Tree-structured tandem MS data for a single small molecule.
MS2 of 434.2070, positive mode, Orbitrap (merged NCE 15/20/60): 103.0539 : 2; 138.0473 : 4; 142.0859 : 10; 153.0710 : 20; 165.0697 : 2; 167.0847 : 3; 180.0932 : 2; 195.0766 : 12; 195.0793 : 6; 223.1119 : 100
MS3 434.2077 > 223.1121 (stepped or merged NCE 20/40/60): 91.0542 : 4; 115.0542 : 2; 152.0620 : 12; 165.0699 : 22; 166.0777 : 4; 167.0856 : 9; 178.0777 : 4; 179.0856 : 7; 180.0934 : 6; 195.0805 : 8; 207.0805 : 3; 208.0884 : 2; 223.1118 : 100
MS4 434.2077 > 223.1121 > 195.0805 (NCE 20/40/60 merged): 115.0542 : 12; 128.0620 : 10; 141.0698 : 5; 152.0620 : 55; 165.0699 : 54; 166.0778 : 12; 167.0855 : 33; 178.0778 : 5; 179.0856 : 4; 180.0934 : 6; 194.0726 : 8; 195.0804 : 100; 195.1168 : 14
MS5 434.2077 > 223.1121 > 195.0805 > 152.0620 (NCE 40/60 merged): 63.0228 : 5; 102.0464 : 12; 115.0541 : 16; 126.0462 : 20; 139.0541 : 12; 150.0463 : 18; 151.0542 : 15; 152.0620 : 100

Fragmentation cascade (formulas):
C25H28N3O4+ -(C9H13N3O3)-> C16H15O+ -(C2H4)-> C14H11O+ -(C2H3O)-> C12H8+
1. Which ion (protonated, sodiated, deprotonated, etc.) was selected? [M+H]+
2. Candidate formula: C25H27N3O4
3. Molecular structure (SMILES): CC1Cc2cc(-c3ccc(CNC(=O)C4CCC5(CC4)NC(=O)NC5=O)cc3)ccc2O1
